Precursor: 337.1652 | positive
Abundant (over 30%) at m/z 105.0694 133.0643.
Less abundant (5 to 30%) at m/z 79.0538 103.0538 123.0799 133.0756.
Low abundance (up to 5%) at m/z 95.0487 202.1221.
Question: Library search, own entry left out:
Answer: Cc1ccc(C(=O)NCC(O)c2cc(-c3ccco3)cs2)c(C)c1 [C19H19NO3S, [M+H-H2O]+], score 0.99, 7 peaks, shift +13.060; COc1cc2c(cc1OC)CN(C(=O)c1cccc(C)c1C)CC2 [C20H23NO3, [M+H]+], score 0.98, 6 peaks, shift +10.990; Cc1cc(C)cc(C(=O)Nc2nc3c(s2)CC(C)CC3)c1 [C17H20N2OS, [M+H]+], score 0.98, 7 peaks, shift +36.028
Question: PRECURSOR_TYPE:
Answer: [M+H]+
Question: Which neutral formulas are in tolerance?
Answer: C11H21F5N4O2 (-1.6 ppm), C14H20F4N4O (+1.8 ppm), C19H20N4O2 (-2.1 ppm), C11H22ClFN8O (-2.9 ppm); 23 CHNOPSFCl formulas within 5 ppm
Question: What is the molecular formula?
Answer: C19H20N4O2
Question: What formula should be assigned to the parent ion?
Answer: C19H21N4O2+
Question: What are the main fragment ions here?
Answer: 133.0643 C9H9O+, 105.0694 C8H9+, 103.0538 C8H7+
Question: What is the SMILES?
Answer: Cc1ccc(C)c(C(=O)N2CCN(c3nc4cccnc4o3)CC2)c1
Question: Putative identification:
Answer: 1-(2,5-DIMETHYLBENZOYL)-4-{[1,3]OXAZOLO[5,4-B]PYRIDIN-2-YL}PIPERAZINE
Question: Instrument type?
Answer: Orbitrap ID-X
Question: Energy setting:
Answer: 60% (normalized)
